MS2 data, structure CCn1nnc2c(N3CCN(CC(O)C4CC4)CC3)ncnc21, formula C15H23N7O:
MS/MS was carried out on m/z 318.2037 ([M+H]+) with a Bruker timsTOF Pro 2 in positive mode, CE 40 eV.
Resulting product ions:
strong (>30%): 135.0675 161.0832 191.1049 [C8H11N6+] 217.1207 [C10H13N6+]
medium (5-30%): 93.0453 94.0409 107.0616 [C6H7N2+] 108.0568 110.0971 [C7H12N+] 118.0416 119.0365 [C5H3N4+] 120.0570 134.0726 136.0879 144.0564 160.0757 163.0990 189.1150
weak (<5%): 159.0675 162.1031
